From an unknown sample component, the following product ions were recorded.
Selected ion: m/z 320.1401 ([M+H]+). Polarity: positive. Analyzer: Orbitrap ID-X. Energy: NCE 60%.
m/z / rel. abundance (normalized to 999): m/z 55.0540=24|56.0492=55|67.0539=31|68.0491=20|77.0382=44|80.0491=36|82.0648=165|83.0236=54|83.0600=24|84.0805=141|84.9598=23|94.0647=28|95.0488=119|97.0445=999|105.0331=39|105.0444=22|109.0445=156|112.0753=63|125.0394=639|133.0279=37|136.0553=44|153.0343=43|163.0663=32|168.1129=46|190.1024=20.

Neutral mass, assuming [M+H]+: 320.1401 - 1.0073 = 319.1328 Da.
Candidates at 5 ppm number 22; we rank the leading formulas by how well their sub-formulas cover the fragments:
C16H18FN3O3 -1.2 ppm, 99%
C10H19FN7O2P +2.0 ppm, 99%
C9H15F2N9O2 +3.6 ppm, 98%
C9H18FN9OS -3.4 ppm, 96%
C13H19F2N3O4 -4.8 ppm, 96%
Rather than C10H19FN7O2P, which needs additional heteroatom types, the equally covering C16H18FN3O3 is selected (-1.2 ppm, RDBE 9).
Working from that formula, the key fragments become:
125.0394 C7H6FO+, loss of C9H13N3O2
109.0445 C7H6F+, loss of C9H13N3O3; fluorobenzyl
97.0445 C6H6F+, loss of C10H13N3O3
84.0805 C5H10N+, loss of C11H9FN2O3; tetrahydropyridinium (piperidine type)
82.0648 C5H8N+, loss of C11H11FN2O3
Our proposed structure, c1ccc(C(C(=O)O)N2CCC(c3nc(C)no3)CC2)c(F)c1, matches the formula C16H18FN3O3.
